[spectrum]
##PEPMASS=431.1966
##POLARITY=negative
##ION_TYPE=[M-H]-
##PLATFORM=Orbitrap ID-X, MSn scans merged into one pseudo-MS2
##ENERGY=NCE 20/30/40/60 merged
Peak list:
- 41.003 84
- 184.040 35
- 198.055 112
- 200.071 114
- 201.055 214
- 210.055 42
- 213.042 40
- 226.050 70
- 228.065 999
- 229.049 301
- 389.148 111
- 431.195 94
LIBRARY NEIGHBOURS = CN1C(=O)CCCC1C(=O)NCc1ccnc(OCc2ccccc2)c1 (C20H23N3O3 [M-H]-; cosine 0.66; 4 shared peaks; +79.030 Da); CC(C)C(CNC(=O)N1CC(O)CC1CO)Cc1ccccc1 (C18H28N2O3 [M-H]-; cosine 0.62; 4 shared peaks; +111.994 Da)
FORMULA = C26H28N2O4
PRECURSOR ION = C26H27N2O4-
FRAGMENTS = 389.148 C23H21N2O4-; 229.049 C13H9O4-; 228.065 C13H10NO3-; 226.050 C13H8NO3-; 201.055 C12H9O3-; 200.071 C12H10NO2-; 198.055 C12H8NO2-; 41.003 C2HO-
RDBE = 14
GROUPS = amide; benzene ring; indole
SMILES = Cc1cc(=O)oc2cc(OC(C)C)c(CCC(=O)NCCc3c[nH]c4ccccc34)cc12
